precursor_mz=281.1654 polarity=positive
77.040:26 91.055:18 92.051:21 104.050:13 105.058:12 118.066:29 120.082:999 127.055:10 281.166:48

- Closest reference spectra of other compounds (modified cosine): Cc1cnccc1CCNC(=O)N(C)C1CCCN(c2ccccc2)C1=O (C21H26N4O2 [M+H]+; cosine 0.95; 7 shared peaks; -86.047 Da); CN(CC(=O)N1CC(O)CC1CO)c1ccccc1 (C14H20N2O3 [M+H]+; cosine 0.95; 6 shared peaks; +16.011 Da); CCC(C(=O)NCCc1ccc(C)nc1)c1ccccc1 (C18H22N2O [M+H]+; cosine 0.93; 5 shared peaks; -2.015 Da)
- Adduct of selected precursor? [M+H]+
- Predicted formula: C18H20N2O
- Formula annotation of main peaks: 120.082 C8H10N+
- What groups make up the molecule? amide, benzene ring, pyridine
- Which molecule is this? (1S,2S)-N-[2-(3-methylpyridin-4-yl)ethyl]-2-phenylcyclopropane-1-carboxamide
- Predicted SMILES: Cc1cnccc1CCNC(=O)C1CC1c1ccccc1
- Which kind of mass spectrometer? Bruker timsTOF Pro 2
- Which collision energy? 20/40/60 eV combined
- Collision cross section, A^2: 171.5
